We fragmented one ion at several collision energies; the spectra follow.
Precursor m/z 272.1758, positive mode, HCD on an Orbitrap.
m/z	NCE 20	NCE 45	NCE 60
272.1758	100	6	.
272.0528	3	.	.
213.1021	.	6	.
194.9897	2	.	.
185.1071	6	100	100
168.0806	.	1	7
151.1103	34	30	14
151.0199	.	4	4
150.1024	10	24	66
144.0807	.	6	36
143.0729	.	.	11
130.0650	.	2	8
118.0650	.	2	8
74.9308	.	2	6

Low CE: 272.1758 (C16H22N3O+) most intense. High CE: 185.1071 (C12H13N2+) most intense.
ADDUCT: [M+H]+
FRAGMENTS: 185.1071 C12H13N2+, 151.1103 C8H13N3+, 150.1024 C8H12N3+
FORMULA: C16H21N3O
SMILES: Cc1nn(-c2ccccc2)c(C)c1CC(=O)NC(C)C
